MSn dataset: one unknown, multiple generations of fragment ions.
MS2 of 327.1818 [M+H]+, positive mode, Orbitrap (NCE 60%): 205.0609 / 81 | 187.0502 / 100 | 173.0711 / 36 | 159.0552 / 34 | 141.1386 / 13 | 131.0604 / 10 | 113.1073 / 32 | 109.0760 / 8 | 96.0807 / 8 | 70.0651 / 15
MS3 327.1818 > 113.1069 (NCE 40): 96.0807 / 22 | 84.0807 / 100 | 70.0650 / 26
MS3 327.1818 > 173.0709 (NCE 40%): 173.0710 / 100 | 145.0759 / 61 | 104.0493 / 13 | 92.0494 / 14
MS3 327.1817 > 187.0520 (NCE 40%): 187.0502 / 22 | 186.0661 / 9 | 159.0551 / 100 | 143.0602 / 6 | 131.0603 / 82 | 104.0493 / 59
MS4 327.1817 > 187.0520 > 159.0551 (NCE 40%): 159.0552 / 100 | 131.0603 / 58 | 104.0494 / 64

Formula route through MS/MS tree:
C18H23N4O2+ -(C12H10N2O2)-> C6H13N2+
Formula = C18H22N4O2
Smiles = Cc1ccc2c(=O)c(C(=O)N3CCC(N4CCCC4)C3)c[nH]c2n1
